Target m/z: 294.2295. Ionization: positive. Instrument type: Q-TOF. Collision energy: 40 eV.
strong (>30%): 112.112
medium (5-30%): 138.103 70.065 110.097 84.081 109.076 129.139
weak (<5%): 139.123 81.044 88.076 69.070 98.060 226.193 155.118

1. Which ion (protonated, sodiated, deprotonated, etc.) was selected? [M+H]+
2. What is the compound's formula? C15H27N5O
3. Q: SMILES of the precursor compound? CCN1CCC(NC(=O)CNC(C)Cn2cccn2)CC1
